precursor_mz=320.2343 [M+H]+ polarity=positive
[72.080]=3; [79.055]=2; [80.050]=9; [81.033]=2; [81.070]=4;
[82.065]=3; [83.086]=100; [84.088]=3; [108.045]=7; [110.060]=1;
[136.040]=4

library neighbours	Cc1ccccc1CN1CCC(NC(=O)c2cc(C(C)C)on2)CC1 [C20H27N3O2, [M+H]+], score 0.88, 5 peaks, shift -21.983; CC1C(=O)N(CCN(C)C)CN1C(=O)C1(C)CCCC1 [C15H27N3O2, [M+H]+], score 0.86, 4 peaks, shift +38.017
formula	C18H29N3O2
fragments	136.040 C7H6NO2+, 108.045 C6H6NO+, 83.086 C6H11+, 81.070 C6H9+, 80.050 C5H6N+
smiles	CN(CC1CCCC1)C(=O)NCC(c1ccco1)N1CCCC1
instrument	Bruker timsTOF Pro 2
collision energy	60 eV
